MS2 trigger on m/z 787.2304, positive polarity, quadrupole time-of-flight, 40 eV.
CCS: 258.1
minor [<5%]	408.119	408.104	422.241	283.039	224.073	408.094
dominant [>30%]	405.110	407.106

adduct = [2M+Na]+
neutral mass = 382.1197
formula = C20H19ClN4O2
precursor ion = C40H38Cl2N8NaO4+
